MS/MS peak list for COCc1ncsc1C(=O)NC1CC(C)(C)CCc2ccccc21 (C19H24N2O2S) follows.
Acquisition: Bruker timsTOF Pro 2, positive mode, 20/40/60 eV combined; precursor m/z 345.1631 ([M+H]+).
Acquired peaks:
Product m/z: 345.1627 313.1373 173.1331 173.0384 156.0120 141.0122 131.0860 129.0702 126.0012 117.0703 115.0547 114.0013 113.0173 91.0546 86.0060
RA: 5 2 59 25 14 51 63 4 5 100 15 3 7 19 3
ann: [C19H25N2O2S+] [C18H21N2OS+] [C13H17+] - [C6H6NO2S+] [C5H5N2OS+] [C10H11+] [C10H9+] [C5H4NOS+] [C9H9+] [C9H7+] [C4H4NOS+] [C4H5N2S+] [C7H7+] [C3H4NS+]
Ion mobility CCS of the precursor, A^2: 184.6
